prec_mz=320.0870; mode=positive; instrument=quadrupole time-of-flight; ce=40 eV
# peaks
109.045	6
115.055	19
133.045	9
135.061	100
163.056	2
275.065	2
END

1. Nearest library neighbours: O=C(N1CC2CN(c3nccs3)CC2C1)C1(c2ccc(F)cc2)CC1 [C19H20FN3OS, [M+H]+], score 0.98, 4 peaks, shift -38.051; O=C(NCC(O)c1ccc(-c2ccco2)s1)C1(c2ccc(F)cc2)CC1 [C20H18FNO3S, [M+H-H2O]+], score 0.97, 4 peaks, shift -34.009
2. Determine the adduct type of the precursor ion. [M+H]+
3. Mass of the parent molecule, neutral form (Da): 319.0791
4. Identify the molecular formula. C15H14FN3O2S
5. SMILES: NC(=O)Cc1csc(NC(=O)C2(c3ccc(F)cc3)CC2)n1
